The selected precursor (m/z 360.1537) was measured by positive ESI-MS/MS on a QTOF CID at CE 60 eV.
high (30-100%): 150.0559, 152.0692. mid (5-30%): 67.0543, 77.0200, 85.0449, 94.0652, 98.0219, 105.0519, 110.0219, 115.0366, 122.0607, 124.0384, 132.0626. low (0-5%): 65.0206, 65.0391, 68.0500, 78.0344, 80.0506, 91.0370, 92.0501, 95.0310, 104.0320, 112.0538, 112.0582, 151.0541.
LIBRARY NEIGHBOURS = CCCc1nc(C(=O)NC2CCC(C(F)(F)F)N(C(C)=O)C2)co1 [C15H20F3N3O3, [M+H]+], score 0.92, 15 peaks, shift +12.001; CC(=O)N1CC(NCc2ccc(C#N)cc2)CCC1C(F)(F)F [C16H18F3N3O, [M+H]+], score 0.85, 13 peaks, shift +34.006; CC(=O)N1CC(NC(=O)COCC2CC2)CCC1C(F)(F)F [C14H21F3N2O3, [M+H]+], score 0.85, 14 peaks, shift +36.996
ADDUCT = [M+H]+
CANDIDATE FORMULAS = C17H24F2NO3P (+0.7 ppm), C16H20F3N3O3 (+2.1 ppm), C13H27ClFN3O3S (+5.2 ppm), C16H26ClN3O2S (+8.3 ppm); 72 CHNOPSFCl formulas within 10 ppm
FORMULA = C16H20F3N3O3
SMILES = CC(=O)N1CC(NC(=O)c2coc(CC3CC3)n2)CCC1C(F)(F)F
NAME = N-[1-acetyl-6-(trifluoromethyl)piperidin-3-yl]-2-(cyclopropylmethyl)-1,3-oxazole-4-carboxamide
